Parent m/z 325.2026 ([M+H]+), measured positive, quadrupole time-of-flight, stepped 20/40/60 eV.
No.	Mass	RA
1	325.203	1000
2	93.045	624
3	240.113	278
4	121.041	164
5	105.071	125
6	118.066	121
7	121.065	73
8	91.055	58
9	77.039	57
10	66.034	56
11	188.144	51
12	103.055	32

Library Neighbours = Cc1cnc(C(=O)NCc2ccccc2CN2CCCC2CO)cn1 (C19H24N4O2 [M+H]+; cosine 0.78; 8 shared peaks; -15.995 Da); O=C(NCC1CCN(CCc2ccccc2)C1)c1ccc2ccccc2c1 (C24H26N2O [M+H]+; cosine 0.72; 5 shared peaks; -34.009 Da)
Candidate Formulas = C19H24N4O (+1.0 ppm), C18H28O5 (+5.1 ppm), C14H30FN2O3P (-7.7 ppm), C11H25FN6O4 (+9.8 ppm); 25 CHNOPSFCl formulas within 10 ppm
Formula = C19H24N4O
Precursor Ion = C19H25N4O+
Smiles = c1cccc(CNC(=O)c2cnc(C)cn2)c1CN1CCCCC1
